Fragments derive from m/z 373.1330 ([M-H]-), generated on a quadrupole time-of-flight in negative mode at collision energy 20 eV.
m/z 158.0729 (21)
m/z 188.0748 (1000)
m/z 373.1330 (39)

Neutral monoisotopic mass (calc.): 374.1413
Possible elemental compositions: C19H15FN8 (-0.3 ppm), C18H22N4O3S (-2.6 ppm), C11H22N10OS2 (-4.5 ppm); 107 CHNOPSFCl formulas within 10 ppm
Elemental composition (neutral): C18H22N4O3S
Identify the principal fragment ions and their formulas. 188.0748 C8H14NO2S-
Which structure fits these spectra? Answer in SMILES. O=C(Nc1ccn(-c2ccccc2)n1)N1CCC2(CCC2)S(=O)(=O)CC1
Identify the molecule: 5,5-dioxo-N-(1-phenyl-1H-pyrazol-3-yl)-5lambda6-thia-8-azaspiro[3.6]decane-8-carboxamide
